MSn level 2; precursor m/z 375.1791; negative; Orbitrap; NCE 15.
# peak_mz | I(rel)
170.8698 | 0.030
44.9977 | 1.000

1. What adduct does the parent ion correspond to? [M+HCOO]-
2. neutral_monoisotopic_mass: 330.1804
3. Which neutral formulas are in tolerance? C16H22N6O2 (+1.4 ppm), C12H27FN2O7 (+2.0 ppm), C13H26ClF3N4 (+3.3 ppm), C21H24F2O (+4.2 ppm); 15 CHNOPSFCl formulas within 5 ppm
4. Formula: C16H22N6O2
5. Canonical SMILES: C1CN(C(=O)C2CCOC2)CCN(c2ccc3nnc(C)n3n2)C1
